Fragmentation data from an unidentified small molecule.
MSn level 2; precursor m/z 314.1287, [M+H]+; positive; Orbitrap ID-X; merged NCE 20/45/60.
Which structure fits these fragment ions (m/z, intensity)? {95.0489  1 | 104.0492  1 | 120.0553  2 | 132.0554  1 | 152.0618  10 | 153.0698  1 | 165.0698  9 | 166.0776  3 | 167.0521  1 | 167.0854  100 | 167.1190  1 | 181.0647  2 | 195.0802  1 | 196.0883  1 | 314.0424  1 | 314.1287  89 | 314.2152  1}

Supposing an [M+H]+ ion, M works out to 314.1287 - 1.0073 = 313.1214 Da.
Of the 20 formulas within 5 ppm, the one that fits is C20H15N3O (-0.3 ppm, RDBE 15).
Formulas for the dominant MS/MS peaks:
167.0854 C13H11+, loss of C7H5N3O
166.0776 C13H10+, loss of C7H6N3O
165.0698 C13H9+, loss of C7H7N3O
152.0618 C12H8+, loss of C8H8N3O
Portions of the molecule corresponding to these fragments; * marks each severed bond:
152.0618 *c1ccc(-c2ccccc2)cc1
Structure: O=C(Cn1nnc2ccccc21)c1ccc(-c2ccccc2)cc1 (C20H15N3O).
